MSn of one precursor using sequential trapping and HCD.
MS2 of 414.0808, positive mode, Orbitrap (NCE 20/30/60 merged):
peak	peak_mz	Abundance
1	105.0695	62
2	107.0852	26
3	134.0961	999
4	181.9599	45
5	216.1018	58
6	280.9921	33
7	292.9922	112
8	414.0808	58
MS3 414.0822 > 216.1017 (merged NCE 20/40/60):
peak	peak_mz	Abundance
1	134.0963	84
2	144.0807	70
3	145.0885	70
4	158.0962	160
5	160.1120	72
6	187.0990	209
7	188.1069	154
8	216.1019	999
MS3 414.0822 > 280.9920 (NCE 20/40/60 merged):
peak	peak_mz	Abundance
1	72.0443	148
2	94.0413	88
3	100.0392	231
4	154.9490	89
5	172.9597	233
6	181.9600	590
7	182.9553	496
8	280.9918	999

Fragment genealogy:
C20H21BrN3O2+ -(C7H7BrN2)-> C13H14NO2+
C20H21BrN3O2+ -(C9H11N)-> C11H10BrN2O2+
{"adduct": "[M+H]+", "formula": "C20H20BrN3O2", "smiles": "Cc1ccc(N2CC(C(=O)NN=Cc3ccc(Br)cc3)CC2=O)c(C)c1"}
